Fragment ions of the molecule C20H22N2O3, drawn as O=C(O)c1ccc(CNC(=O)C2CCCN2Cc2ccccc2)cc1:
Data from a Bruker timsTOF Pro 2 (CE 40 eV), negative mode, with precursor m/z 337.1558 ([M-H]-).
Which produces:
(77.0397 4)
(91.0560 5)
(104.0511 20)
(132.0451 7)
(132.0814 3)
(148.0769 100)
(160.0764 4)
(167.0865 8)
(203.1192 27)
(293.1651 4)
CCS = 188.8
